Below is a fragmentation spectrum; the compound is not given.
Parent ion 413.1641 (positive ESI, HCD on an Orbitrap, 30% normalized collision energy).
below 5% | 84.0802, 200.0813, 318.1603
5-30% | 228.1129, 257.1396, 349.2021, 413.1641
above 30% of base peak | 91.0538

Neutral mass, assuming [M+H]+: 413.1641 - 1.0073 = 412.1568 Da.
How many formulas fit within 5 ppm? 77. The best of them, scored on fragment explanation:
C21H24N4O3S -0.2 ppm, 100%
C12H26FN8O3PS -0.5 ppm, 100%
C11H22F2N10O3S +0.8 ppm, 100%
C15H25N8O2PS +2.3 ppm, 100%
Tie-break: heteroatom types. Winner C21H24N4O3S (-0.2 ppm, RDBE 12); runner-up C11H22F2N10O3S needs more element kinds.
With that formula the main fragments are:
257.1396 C14H17N4O+, loss of C7H8O2S
228.1129 C13H14N3O+, loss of C8H11NO2S
200.0813 C11H10N3O+, loss of C10H15NO2S
91.0538 C7H7+, loss of C14H18N4O3S; benzyl/tropylium
84.0802 C5H10N+, loss of C16H15N3O3S
Pretty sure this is CN(C1CCN(c2nc3ccccc3c(=O)n2C)C1)S(=O)(=O)Cc1ccccc1 - formula checks out as C21H24N4O3S.
Any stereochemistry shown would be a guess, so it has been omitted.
